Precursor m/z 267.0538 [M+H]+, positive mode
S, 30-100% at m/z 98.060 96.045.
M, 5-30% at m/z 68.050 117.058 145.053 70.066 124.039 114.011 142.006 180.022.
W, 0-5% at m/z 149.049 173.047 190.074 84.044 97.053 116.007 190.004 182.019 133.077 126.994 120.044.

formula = C12H11ClN2O3
smiles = Cc1nc(C)c(C(=O)Nc2ccc(Cl)cc2O)o1
instrument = Bruker timsTOF Pro 2
collision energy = 40 eV
ccs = 164.2
